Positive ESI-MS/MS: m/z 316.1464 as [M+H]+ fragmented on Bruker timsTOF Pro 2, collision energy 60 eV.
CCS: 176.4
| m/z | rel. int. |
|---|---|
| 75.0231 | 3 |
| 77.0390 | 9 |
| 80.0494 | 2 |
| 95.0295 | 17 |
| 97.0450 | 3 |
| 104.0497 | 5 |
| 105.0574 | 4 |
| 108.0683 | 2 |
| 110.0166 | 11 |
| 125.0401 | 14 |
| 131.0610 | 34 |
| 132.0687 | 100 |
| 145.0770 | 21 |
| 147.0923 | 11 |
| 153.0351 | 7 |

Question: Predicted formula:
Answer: C17H18FN3O2
Question: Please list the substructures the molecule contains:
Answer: amide; methoxy; benzene ring; pyrimidine; aryl fluoride
Question: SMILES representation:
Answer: COc1cc(C(=O)NC(c2nccc(C)n2)C2CC2)ccc1F
